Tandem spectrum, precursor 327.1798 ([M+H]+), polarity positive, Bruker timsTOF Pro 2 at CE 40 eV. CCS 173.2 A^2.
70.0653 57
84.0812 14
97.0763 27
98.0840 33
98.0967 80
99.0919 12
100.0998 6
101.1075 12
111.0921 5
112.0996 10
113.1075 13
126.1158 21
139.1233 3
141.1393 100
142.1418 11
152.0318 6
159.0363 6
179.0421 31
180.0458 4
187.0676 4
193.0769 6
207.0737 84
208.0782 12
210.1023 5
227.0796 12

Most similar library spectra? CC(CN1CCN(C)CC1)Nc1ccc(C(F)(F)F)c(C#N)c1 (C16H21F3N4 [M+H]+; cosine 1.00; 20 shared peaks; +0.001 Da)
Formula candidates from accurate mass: C11H27FN6S2 (+0.8 ppm), C12H27ClN4O4 (+1.4 ppm), C16H21F3N4 (+2.1 ppm), C18H22N4O2 (-5.4 ppm); 31 CHNOPSFCl formulas within 10 ppm
MolecularFormula: C16H21F3N4
Deduce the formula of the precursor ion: C16H22F3N4+
Major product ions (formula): 207.0737 C11H9F2N2+; 141.1393 C8H17N2+; 98.0967 C6H12N+
Detected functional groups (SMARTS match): tertiary amine; aniline nitrogen; nitrile; benzene ring; piperazine; trifluoromethyl
Best-matching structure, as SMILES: CC(CN1CCN(C)CC1)Nc1cc(C#N)ccc1C(F)(F)F
